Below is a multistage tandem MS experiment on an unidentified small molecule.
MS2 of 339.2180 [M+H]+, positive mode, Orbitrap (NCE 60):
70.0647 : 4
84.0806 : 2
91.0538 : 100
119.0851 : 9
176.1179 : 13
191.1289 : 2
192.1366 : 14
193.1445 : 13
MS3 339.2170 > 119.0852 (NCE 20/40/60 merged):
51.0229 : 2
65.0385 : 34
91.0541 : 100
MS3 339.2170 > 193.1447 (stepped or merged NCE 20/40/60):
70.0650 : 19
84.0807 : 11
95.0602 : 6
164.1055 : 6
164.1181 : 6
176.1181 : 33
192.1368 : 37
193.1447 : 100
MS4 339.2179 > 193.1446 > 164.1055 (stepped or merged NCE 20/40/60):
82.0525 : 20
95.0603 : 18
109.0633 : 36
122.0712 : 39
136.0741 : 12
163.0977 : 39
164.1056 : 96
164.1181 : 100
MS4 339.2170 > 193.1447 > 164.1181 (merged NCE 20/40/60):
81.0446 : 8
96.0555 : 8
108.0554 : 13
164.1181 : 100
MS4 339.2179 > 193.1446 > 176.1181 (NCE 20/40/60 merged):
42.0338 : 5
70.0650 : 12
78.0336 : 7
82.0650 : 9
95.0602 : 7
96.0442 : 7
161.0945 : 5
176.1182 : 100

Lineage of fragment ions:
C20H27N4O+ -(C11H16N4O)-> C9H11+
C20H27N4O+ -(C10H10O)-> C10H17N4+ -(C2H5)-> C8H12N4+
C20H27N4O+ -(C10H10O)-> C10H17N4+ -(CH3N)-> C9H14N3+
C20H27N4O+ -(C10H10O)-> C10H17N4+ -(H3N)-> C10H14N3+
{"formula": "C20H26N4O", "smiles": "c1ccccc1C(CC)C(=O)NCc1cc(C)nc(N2CCCC2)n1"}
